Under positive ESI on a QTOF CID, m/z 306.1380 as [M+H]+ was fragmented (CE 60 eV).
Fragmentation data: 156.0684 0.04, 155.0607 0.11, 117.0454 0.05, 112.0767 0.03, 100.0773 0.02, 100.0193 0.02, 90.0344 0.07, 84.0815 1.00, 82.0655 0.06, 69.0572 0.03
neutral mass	305.1295
precursor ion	C16H21ClN3O+
fragments	155.0607 C10H7N2+, 90.0344 C6H4N+, 84.0815 C5H10N+
formula	C16H20ClN3O
smiles	CCCC(=O)N1CCC(Nc2cccc(Cl)c2C#N)CC1
